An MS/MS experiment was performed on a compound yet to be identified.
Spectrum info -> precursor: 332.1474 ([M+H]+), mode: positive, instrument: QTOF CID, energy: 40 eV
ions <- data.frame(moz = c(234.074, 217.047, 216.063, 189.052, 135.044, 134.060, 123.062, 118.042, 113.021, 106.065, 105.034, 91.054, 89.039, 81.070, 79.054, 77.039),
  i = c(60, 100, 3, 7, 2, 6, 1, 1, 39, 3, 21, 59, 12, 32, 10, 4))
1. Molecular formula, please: C16H20F3NO3
2. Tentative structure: O=C(NC1CCC(O)CC1)c1ccc(COCC(F)(F)F)cc1
